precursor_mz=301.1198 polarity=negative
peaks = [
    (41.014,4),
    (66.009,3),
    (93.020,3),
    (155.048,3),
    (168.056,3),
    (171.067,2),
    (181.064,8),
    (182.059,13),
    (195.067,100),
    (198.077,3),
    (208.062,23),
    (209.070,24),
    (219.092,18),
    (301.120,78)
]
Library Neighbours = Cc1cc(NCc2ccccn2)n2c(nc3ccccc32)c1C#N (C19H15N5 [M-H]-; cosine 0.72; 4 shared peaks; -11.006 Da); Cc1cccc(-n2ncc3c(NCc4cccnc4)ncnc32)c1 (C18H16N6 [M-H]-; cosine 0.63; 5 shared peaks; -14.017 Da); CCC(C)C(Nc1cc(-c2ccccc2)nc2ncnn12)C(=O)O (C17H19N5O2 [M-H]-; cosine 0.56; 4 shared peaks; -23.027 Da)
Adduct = [M-H]-
Neutral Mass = 302.1280
Formula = C17H14N6
Fragments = 209.070 C11H7N5-, 208.062 C11H6N5-, 195.067 C11H7N4-
Groups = benzene ring; pyridine; pyrimidine
Smiles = c1ccc(-c2cc(NCc3cccnc3)n3ncnc3n2)cc1
Instrument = Orbitrap ID-X
Collision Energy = 45% (normalized)
